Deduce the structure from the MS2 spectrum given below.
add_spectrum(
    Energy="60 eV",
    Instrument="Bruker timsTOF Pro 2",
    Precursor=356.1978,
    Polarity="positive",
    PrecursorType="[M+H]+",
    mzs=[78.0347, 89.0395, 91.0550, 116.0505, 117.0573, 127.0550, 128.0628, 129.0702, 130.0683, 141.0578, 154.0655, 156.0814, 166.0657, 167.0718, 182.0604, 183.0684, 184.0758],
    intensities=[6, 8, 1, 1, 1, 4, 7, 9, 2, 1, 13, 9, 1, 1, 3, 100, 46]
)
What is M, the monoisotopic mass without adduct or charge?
355.1896
What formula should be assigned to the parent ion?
C20H26N3O3+
Annotate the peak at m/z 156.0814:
C11H10N+
Which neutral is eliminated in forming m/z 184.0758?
C8H16N2O2
Proposed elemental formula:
C20H25N3O3
Rings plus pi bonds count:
10
Q: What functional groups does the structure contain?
amide, alcohol, tertiary amine, benzene ring, pyridine, pyrrolidine
Can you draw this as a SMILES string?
C1C(O)C(CC(=O)N(C)C)CN1Cc1cccc(Oc2ccccn2)c1
